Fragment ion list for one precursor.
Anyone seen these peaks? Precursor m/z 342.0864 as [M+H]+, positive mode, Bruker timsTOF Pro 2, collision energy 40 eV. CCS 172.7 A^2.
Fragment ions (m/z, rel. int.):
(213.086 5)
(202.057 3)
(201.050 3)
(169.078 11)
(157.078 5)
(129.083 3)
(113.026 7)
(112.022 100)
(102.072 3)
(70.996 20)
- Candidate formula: C13H16FN5OS2
- Structure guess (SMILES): Cc1nc(CN2CC(F)CC2CNC(=O)c2cnns2)cs1
